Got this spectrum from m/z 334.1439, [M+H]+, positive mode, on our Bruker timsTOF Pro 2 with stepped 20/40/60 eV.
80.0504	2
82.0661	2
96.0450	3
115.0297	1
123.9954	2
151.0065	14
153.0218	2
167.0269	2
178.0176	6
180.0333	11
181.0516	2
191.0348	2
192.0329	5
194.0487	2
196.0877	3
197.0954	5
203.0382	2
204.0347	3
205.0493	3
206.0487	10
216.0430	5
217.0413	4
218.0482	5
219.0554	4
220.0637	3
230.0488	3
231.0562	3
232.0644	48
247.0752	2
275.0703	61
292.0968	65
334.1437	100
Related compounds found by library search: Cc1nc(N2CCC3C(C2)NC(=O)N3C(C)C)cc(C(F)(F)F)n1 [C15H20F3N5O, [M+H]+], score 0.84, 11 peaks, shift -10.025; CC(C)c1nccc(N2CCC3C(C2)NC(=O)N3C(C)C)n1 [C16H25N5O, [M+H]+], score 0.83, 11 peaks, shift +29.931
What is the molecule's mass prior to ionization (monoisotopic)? 333.1356
Molecular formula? C16H20ClN5O
Exercise: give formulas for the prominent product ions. 292.0968 C13H15ClN5O+; 275.0703 C13H12ClN4O+; 232.0644 C12H11ClN3+; 206.0487 C10H9ClN3+; 192.0329 C9H7ClN3+; 180.0333 C8H7ClN3+; 178.0176 C8H5ClN3+; 151.0065 C7H4ClN2+
Functional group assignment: nitrile; urea; pyridine; piperidine; aryl chloride
Report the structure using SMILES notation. Clc1cnc(N2CCC3C(C2)NC(=O)N3C(C)C)c(C#N)c1C
